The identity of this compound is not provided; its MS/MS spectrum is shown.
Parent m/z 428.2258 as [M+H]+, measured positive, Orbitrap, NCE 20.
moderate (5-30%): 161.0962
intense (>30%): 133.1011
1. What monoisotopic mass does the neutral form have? 427.2181
2. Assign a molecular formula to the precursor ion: C25H34NO3S+
3. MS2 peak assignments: 161.0962 C11H13O+; 133.1011 C10H13+
4. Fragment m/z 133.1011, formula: C10H13+
5. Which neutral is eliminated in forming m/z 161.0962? C14H21NO2S
6. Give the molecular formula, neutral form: C25H33NO3S
7. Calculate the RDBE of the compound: 10
8. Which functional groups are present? amide, sulfone, benzene ring
9. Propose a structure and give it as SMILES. CC(C)c1ccc(CN(C(=O)c2ccc(C(C)(C)C)cc2)C2CCS(=O)(=O)C2)cc1
